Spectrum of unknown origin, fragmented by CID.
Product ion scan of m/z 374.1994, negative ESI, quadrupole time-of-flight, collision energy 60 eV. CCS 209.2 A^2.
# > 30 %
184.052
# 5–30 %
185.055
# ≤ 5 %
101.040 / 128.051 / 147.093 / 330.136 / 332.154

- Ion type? [M-H]-
- Give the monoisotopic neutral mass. 375.2059
- Any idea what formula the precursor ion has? C22H24N5O-
- Which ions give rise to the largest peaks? 184.052 C10H6N3O-; 147.093 C9H11N2-
- What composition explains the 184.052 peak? C10H6N3O-
- Which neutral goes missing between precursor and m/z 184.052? C12H18N2
- What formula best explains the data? C22H25N5O
- Hydrogen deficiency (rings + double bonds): 13
- Functional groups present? amide; benzene ring; pyridine; pyrrolidine; pyrazole
- Report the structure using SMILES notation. C1CCN(c2ccc(C(=O)Nc3cc(-c4ccccc4)nn3C(C)C)cn2)C1
